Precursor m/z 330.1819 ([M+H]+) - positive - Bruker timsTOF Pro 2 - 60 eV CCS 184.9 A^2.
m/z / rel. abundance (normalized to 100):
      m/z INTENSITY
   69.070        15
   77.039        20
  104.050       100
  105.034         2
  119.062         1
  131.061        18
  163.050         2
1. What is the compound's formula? C18H23N3O3
2. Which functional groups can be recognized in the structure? amide; benzene ring
3. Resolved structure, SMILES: CC1CCCC(NC(=O)COc2nnc(-c3ccccc3)o2)C1C
4. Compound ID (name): N-(2,3-dimethylcyclohexyl)-2-[(5-phenyl-1,3,4-oxadiazol-2-yl)oxy]acetamide
